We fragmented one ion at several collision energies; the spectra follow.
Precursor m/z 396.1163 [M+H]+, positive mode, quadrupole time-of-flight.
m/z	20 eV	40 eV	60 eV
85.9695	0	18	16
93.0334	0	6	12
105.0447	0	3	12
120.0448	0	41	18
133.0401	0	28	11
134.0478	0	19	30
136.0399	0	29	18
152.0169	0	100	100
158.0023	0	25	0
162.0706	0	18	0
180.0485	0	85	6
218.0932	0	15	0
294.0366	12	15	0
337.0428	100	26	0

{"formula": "C16H21N5O3S2", "smiles": "CCOc1ccccc1Nc1nnc(SCC(=O)NC(=O)NC(C)C)s1"}
